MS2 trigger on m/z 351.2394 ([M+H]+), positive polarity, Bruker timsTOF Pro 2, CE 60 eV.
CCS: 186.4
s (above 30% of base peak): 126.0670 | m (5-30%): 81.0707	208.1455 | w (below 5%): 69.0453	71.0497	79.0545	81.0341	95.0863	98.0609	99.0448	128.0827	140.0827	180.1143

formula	C18H30N4O3
smiles	CCOC1CC(C(=O)NC2CCCCC2Cc2nn(C)c(=O)n2C)C1
